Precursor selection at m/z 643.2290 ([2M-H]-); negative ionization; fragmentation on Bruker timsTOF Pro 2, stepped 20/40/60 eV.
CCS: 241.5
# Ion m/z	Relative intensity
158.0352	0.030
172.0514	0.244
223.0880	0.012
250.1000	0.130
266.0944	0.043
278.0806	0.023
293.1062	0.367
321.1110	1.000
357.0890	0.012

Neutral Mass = 322.1178
Precursor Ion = C32H27N12O4-
Fragments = 321.1110 C16H13N6O2-
Formula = C16H14N6O2
Rdbe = 13
Groups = amide; benzene ring
Smiles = Cc1ccc(NC(=O)c2cccc(C(N)=O)c2)cc1-n1cnnn1
